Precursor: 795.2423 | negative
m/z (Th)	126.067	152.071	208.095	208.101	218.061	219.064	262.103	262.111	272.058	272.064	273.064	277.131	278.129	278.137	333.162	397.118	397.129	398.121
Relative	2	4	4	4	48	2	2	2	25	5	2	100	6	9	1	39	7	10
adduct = [2M-H]-
neutral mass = 398.1260
formula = C16H22N4O6S
fragments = 218.061 C7H12N3O3S-, 152.071 C8H10NO2-
smiles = CCCn1c(O)nnc1S(=O)(=O)C(C)C(=O)Nc1ccc(OC)c(OC)c1
instrument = Bruker timsTOF Pro 2
collision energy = 40 eV
ccs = 266.4
